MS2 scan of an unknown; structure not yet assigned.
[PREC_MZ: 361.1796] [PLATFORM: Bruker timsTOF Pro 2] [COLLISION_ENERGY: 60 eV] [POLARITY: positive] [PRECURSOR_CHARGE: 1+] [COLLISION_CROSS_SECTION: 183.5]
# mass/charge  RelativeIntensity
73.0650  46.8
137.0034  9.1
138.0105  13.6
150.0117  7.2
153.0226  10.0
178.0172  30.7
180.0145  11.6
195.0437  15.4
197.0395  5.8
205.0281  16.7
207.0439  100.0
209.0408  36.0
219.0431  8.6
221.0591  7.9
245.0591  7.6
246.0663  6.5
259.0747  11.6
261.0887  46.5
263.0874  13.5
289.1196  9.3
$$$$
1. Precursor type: [M+H]+
2. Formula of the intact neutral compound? C19H25ClN4O
3. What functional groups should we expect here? methoxy; aniline nitrogen; benzene ring; pyrrolidine; aryl chloride
4. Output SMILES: COC(C)Cn1c(-c2ccccc2Cl)nnc1N1CCC2(CCC2)C1
5. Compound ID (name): 6-[5-(2-chlorophenyl)-4-(2-methoxypropyl)-4H-1,2,4-triazol-3-yl]-6-azaspiro[3.4]octane
